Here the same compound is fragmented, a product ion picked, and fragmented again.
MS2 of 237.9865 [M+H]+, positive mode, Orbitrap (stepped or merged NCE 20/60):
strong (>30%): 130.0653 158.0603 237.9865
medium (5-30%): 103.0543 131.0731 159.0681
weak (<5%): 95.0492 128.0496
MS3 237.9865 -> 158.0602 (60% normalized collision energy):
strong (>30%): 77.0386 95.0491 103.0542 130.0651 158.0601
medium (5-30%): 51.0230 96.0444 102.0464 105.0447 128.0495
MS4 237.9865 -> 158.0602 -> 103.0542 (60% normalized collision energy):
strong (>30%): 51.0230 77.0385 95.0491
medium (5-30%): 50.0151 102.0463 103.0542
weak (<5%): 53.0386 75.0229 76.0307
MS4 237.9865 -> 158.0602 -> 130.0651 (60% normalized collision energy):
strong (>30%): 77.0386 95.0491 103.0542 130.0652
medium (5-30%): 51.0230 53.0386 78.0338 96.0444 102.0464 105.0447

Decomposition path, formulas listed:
C10H9BrNO+ -(BrH)-> C10H8NO+ -(C2HNO)-> C8H7+
C10H9BrNO+ -(BrH)-> C10H8NO+ -(CO)-> C9H8N+
Question: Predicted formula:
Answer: C10H8BrNO
Question: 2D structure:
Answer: Cc1cc(Br)c(O)c2ncccc12
Question: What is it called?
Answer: Tilbroquinol
